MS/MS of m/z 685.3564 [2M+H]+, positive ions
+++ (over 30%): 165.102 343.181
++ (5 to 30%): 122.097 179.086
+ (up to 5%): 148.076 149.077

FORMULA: C20H23FN2O2
PRECURSOR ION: C40H47F2N4O4+
GROUPS: amide, aniline nitrogen, benzene ring, aryl fluoride
SMILES: CN(C)c1cccc(C(=O)NC2(c3cccc(F)c3)CCOCC2)c1
INSTRUMENT: Bruker timsTOF Pro 2
COLLISION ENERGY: 20/40/60 eV combined
CCS: 254.9
